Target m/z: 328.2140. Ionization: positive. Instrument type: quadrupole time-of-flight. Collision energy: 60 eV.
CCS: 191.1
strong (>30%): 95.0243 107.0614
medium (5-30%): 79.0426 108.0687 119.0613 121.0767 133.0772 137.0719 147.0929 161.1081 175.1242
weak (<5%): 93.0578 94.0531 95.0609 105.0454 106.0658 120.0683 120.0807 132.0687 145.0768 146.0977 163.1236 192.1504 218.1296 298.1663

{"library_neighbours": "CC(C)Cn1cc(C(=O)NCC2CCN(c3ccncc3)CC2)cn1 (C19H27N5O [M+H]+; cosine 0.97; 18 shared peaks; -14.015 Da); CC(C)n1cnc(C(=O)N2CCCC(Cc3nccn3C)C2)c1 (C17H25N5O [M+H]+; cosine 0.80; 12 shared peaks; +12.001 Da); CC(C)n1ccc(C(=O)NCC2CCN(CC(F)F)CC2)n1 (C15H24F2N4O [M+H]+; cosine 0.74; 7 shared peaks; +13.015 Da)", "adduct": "[M+H]+", "neutral_mass": "327.2059", "formula": "C18H25N5O", "fragments": "137.0719 C7H9N2O+; 107.0614 C6H7N2+; 95.0243 C4H3N2O+", "groups": "amide, pyridine, piperidine, pyrazole", "smiles": "CCCn1cc(C(=O)NCC2CCN(c3ccncc3)CC2)cn1"}
